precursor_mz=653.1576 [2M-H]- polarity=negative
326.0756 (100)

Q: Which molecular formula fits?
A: C14H12F3N3O3
Q: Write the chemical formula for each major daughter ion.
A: 326.0756 C14H11F3N3O3-
Q: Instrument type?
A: Bruker timsTOF Pro 2
Q: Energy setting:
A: 20 eV
Q: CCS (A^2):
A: 235.5
